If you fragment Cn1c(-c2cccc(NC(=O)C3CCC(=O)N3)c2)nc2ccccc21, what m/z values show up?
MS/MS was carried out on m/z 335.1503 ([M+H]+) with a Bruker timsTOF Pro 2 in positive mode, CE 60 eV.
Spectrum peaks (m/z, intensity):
195.092 [549](C13H11N2+) 196.099 [382] 207.091 [205](C14H11N2+) 209.095 [289] 222.104 [318](C14H12N3+) 223.110 [300] 224.119 [1000](C14H14N3+) 250.097 [268](C15H12N3O+)
